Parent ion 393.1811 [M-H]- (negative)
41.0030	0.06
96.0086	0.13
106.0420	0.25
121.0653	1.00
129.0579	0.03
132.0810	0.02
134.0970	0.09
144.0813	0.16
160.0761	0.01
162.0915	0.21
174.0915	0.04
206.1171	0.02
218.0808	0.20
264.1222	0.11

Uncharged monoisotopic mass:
394.1893
Elemental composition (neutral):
C23H26N2O4
What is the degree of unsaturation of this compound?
12
Compound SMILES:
CCOC(=O)C(Cc1c[nH]c2ccccc12)NC(=O)COc1ccc(CC)cc1
Instrument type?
Orbitrap ID-X, MSn scans merged into one pseudo-MS2
CE:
stepped or merged NCE 20/30/40/60
